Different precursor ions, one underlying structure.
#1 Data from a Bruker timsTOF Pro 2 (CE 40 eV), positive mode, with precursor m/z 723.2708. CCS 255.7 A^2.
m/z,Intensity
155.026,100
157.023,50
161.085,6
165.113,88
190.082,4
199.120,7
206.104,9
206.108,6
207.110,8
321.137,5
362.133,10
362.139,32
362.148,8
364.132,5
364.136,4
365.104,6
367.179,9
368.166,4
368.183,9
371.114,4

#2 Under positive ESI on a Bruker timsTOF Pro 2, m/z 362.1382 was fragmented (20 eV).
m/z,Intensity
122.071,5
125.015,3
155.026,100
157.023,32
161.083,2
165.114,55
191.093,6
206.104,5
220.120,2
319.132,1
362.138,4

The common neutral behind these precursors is 361.1318 from 723.2708 as [2M+H]+; 361.1309 from 362.1382 as [M+H]+.
{"formula": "C17H20ClN5O2", "fragments": "from the [2M+H]+ precursor, 206.104 C9H12N5O+; 155.026 C8H8ClO+", "smiles": "COc1cc(Cl)ccc1CNC(=O)N1CCN(c2ncccn2)CC1"}
